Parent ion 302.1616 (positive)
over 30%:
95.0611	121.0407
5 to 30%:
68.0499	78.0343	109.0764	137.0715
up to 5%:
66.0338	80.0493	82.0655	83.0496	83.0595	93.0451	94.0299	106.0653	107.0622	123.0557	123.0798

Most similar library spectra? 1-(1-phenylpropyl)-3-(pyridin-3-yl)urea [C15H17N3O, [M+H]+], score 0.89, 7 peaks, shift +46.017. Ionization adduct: [M+H]+. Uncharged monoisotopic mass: 301.1539. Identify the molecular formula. C15H19N5O2. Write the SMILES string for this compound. Cn1cc(C2OCCCC2NC(=O)Nc2cccnc2)cn1. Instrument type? Bruker timsTOF Pro 2. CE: 60 eV. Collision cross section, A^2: 170.9.
